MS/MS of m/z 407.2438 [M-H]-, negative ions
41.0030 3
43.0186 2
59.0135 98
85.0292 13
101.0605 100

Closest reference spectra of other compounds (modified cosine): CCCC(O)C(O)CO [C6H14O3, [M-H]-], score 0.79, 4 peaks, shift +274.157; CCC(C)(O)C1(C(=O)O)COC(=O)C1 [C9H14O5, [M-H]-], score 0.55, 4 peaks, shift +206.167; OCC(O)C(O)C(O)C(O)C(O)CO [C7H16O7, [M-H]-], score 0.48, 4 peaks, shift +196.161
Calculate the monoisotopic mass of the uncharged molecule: 408.2512
Formula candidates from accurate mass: C23H36O6 (-0.3 ppm), C18H37ClN4O4 (+1.8 ppm), C22H31F3N4 (+2.4 ppm); 22 CHNOPSFCl formulas within 5 ppm
Give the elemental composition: C23H36O6
Main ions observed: 101.0605 C5H9O2-; 85.0292 C4H5O2-; 59.0135 C2H3O2-; 41.0030 C2HO-
Chemical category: Organic acids and derivatives > Hydroxy acids and derivatives > Medium-chain hydroxy acids and derivatives
Biosynthetic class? Polyketides > Cyclic polyketides > Monacolins and Monacolin derivatives
Contained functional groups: carboxylic acid, ester, alcohol
Q: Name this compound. Mevinic acid
Predicted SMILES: CCC(C)C(=O)OC1CCC=C2C=CC(C)C(CCC(O)CC(O)CC(=O)O)C21
Natural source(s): Penicillium javanicum, Penicillium citrinum
Instrument: Orbitrap ID-X
CE: NCE 60
